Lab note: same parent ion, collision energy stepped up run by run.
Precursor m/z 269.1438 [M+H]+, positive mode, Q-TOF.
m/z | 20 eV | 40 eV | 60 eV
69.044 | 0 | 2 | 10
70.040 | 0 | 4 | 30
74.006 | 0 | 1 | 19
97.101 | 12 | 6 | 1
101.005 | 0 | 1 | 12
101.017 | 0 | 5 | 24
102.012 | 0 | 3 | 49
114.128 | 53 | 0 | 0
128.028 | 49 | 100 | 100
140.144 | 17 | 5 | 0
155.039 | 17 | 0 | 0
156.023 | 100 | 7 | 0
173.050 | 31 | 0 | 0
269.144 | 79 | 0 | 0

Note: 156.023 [C5H6N3OS+] is the top peak at low CE, replaced by 128.028 [C4H6N3S+] once the energy is high.
- Give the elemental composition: C12H20N4OS
- Elucidated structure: CC(Sc1nnc[nH]1)C(=O)NC1CCCCCC1
